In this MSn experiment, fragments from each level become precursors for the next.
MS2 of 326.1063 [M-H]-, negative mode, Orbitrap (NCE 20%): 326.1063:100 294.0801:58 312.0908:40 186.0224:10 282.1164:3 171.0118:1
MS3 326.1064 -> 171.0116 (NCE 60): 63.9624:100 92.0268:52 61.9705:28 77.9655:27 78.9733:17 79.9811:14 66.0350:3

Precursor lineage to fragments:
C15H20NO5S- -(C8H13NO2)-> C7H7O3S-
Question: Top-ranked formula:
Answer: C15H21NO5S
Question: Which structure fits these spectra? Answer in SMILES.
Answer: COc1cccc(S(=O)(=O)N2CCC(CCC(=O)O)CC2)c1
